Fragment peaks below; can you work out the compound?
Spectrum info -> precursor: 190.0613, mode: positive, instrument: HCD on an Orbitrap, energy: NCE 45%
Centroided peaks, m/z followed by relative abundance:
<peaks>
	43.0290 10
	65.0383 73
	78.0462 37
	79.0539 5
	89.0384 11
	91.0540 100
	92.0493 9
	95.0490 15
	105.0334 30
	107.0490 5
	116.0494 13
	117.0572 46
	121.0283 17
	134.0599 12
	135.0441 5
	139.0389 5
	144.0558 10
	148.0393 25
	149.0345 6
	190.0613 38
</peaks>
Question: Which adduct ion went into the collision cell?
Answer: [M+H]+
Question: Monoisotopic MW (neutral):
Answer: 189.0538
Question: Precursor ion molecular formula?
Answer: C9H8N3O2+
Question: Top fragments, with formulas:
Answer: 121.0283 C7H5O2+; 105.0334 C7H5O+; 95.0490 C6H7O+; 89.0384 C7H5+; 78.0462 C6H6+
Question: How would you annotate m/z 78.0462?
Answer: C6H6+
Question: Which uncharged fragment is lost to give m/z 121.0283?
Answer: C2H3N3
Question: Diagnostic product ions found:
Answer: 105.0334 = benzoyl
Question: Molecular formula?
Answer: C9H7N3O2
Question: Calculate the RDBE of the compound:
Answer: 8
Question: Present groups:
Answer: carboxylic acid, benzene ring
Question: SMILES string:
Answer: O=C(O)c1cccc(-n2ccnn2)c1
